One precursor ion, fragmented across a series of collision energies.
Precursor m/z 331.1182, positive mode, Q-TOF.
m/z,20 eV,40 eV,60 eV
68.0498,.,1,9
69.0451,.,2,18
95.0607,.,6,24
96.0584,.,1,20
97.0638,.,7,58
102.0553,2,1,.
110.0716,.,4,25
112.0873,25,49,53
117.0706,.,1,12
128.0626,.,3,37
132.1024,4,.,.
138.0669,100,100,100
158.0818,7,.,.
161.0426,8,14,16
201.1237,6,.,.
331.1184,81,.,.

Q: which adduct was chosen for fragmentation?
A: [M+H]+
Q: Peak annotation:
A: 138.0669 C6H8N3O+, 112.0873 C5H10N3+, 110.0716 C5H8N3+, 95.0607 C5H7N2+
Q: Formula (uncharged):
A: C14H14F4N4O
Q: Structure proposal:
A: Cc1cc(NC(=O)NC(c2ccc(F)cc2)C(F)(F)F)n(C)n1
